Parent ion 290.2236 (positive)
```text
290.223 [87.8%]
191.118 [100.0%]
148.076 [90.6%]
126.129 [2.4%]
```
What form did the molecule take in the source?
[M+H]+
Formula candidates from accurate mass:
C14H28FN3O2 (-0.8 ppm), C15H32NO2P (-2.6 ppm), C17H27N3O (+3.2 ppm), C16H32ClNO (-3.2 ppm), C10H24FN9 (+8.5 ppm); 6 CHNOPSFCl formulas within 10 ppm
Write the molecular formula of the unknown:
C17H27N3O
Assign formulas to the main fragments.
191.118 C11H15N2O+, 148.076 C9H10NO+
Putative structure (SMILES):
c1cc(N(C)C)ccc1C(=O)NCCN1CCC(C)CC1
Which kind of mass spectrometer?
Bruker timsTOF Pro 2
Energy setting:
20 eV
CCS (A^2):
176.3
